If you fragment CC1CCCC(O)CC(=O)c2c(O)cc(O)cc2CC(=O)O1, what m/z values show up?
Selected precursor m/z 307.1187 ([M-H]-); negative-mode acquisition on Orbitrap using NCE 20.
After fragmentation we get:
{"msms": [[149.0246,2.4],[191.0347,77.8],[263.1276,76.3,"C15H19O4-"],[265.1069,26.1,"C14H17O5-"],[289.1067,33.1,"C16H17O5-"],[307.1170,100.0,"C16H19O6-"]]}
